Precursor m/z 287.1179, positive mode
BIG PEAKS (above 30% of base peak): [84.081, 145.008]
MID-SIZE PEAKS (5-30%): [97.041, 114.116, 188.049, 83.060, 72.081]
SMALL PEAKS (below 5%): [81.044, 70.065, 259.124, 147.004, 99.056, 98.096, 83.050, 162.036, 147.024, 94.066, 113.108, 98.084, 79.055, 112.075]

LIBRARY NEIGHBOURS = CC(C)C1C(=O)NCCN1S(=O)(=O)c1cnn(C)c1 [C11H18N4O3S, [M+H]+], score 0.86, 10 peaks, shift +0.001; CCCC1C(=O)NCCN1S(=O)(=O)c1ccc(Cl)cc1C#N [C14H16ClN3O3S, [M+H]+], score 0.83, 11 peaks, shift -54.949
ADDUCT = [M+H]+
FORMULA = C11H18N4O3S
FRAGMENTS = 145.008 C4H5N2O2S+, 97.041 C4H5N2O+, 84.081 C5H10N+
GROUPS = lactam; sulfonamide; piperazine; pyrazole
SMILES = CC(C)C1C(=O)NCCN1S(=O)(=O)c1ccnn1C
INSTRUMENT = Bruker timsTOF Pro 2
COLLISION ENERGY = 40 eV
CCS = 159.8
